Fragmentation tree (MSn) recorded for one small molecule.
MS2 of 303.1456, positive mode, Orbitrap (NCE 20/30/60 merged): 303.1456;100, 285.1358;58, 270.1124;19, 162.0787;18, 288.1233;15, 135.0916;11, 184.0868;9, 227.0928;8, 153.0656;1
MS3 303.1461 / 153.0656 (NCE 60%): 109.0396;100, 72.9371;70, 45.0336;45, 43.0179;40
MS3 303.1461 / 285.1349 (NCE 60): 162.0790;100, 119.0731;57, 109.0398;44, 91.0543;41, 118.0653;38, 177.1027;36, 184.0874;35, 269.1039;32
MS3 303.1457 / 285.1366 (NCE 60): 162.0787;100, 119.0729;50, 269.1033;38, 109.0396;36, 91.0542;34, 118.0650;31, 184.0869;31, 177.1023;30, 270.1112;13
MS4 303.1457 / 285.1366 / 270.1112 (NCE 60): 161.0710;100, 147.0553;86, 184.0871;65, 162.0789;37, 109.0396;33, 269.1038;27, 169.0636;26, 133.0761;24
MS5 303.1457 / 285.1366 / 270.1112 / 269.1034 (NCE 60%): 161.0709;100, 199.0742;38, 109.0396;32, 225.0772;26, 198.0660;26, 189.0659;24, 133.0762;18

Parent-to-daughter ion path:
C15H19N4O3+, minus H2O gives C15H17N4O2+, minus CH3 gives C14H14N4O2+, minus H gives C14H13N4O2+
1. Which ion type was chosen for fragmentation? [M+H]+
2. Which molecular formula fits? C15H18N4O3
3. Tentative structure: c1(C(=O)Nc2cccc(N(C)C)c2C)c(C(=O)O)cnn1C
